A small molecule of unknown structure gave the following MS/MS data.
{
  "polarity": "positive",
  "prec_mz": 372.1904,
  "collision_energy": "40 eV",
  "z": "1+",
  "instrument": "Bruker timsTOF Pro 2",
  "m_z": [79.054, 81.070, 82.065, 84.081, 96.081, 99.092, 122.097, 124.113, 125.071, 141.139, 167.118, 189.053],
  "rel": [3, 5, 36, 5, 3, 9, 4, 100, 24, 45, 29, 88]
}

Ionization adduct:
[M+H]+
Formula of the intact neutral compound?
C18H24F3N3O2
2D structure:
COc1ccc(CNC(=O)NC2CC(C)N(C3CC3)C2)c(C(F)(F)F)c1
